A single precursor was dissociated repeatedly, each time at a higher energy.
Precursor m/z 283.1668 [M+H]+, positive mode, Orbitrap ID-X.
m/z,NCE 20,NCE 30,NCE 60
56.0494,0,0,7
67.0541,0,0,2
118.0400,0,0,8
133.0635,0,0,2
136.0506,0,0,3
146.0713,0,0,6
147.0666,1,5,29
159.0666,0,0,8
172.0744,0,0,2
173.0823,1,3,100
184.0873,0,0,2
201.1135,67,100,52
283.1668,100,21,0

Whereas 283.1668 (C15H19N6+) is the most intense fragment under gentle conditions, 173.0823 (C9H9N4+) prevails under harsh ones.
FRAGMENTS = 201.1135 C11H13N4+; 173.0823 C9H9N4+; 147.0666 C7H7N4+
FORMULA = C15H18N6
SMILES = n1cc(C)cn1C1CCCN(c2ncnc3[nH]ccc23)C1
